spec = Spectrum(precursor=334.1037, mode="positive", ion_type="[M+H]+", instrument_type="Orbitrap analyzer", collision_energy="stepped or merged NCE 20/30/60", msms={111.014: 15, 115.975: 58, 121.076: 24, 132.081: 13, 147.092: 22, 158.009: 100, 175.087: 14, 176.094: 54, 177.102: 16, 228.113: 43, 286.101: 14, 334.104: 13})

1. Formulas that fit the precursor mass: C13H15ClF3N5 (-1.2 ppm), C8H21ClN5O5P (-1.4 ppm), C16H19N3OS2 (-1.6 ppm), C9H16F4N5O2P (-4.1 ppm), C10H24ClN3O3S2 (+5.0 ppm); 36 CHNOPSFCl formulas within 5 ppm
2. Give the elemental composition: C16H19N3OS2
3. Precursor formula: C16H20N3OS2+
4. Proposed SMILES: CSCc1cnc(CNc2ccc3c(c2)CCCC(=O)N3)s1
